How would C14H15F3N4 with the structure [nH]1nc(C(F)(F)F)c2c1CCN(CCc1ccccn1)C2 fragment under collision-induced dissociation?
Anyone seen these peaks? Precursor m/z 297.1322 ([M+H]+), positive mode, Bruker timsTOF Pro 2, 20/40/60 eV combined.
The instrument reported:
weak at m/z 106.0664 [C7H8N+], 127.0364, 128.0321 [C6H4F2N+], 155.0427 [C7H5F2N2+].
medium at m/z 157.0585 [C7H7F2N2+].
strong at m/z 175.0491 [C7H6F3N2+], 204.0758 [C8H9F3N3+], 297.1328 [C14H16F3N4+].
